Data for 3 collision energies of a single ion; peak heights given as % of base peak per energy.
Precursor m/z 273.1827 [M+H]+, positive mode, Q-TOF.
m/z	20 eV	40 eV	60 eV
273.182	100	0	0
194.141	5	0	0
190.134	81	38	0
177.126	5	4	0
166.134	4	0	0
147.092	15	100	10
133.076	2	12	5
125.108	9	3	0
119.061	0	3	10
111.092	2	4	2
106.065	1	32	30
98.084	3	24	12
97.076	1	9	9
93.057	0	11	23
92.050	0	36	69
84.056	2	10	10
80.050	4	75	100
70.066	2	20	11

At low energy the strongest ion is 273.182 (C14H21N6+), but at high energy 80.050 (C5H6N+) outgrows it.
Assign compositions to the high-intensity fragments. 190.134 C11H16N3+; 147.092 C9H11N2+; 133.076 C8H9N2+; 106.065 C7H8N+; 98.084 C5H10N2+; 93.057 C6H7N+; 92.050 C6H6N+; 80.050 C5H6N+
Anyone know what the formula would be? C14H20N6
Annotation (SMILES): Cn1nncc1CN1CCN(Cc2ccncc2)CC1
